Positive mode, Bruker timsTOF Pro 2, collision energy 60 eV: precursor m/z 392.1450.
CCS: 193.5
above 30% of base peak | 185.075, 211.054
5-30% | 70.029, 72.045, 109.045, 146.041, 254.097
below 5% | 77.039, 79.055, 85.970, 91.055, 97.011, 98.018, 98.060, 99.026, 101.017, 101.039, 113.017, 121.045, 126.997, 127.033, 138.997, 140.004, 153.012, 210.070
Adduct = [M+H]+
Formula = C19H22FN3O3S
Smiles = O=C(Nc1ncc(C2CCOCC2)s1)N1CCOCC1c1ccc(F)cc1
